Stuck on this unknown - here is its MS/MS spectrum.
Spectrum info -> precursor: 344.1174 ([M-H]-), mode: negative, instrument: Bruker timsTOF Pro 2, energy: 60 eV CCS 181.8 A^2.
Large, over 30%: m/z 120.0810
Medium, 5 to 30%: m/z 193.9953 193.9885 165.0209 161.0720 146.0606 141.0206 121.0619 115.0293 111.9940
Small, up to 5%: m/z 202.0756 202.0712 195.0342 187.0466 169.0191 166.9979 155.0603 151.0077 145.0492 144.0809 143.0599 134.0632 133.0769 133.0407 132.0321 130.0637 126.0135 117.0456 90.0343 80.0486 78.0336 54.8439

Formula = C18H20ClN3O2
Smiles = CCN(CC(=O)Nc1c(C)cccc1C)C(=O)c1ccc(Cl)cn1
